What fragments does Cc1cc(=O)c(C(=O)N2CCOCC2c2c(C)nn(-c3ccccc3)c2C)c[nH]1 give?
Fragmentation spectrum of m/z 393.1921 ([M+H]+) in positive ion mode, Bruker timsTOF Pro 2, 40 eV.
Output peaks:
Weak [≤ 5 %]: 197.1092 | Medium [5–30 %]: 258.1608, 199.1234, 118.0655 | Strong [> 30 %]: 215.1182, 179.0825, 136.0404, 135.0563
Collision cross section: 185.7
